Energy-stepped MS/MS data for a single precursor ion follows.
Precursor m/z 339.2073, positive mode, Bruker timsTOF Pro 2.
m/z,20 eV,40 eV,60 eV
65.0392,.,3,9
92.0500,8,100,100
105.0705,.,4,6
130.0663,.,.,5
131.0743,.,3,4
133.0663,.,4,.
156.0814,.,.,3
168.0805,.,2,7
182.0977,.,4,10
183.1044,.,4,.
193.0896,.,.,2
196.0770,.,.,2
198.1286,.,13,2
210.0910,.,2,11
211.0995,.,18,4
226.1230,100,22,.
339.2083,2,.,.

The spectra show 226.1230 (C15H16NO+) as the strongest signal at low energy, with 92.0500 (C6H6N+) taking its place at high energy.
Q: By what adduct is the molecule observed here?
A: [M+H]+
Q: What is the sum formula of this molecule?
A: C21H26N2O2
Q: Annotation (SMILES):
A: Cc1cc(CN2CC3C(CO)C3C2)cc(C)c1OCc1ccccn1
